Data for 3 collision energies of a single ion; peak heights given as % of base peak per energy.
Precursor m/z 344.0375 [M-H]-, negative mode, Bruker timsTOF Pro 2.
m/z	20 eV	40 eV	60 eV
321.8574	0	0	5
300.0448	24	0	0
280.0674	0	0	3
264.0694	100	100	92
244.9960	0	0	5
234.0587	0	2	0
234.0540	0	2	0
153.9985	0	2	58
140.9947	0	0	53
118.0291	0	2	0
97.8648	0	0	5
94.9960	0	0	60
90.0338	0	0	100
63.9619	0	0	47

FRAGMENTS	300.0448 C13H15ClNO3S-; 264.0694 C13H14NO3S-; 153.9985 C6H4NO2S-; 63.9619 O2S-
FORMULA	C14H16ClNO5S
SMILES	O=C(O)c1ccc(S(=O)(=O)NC2CCOC2C2CC2)cc1Cl
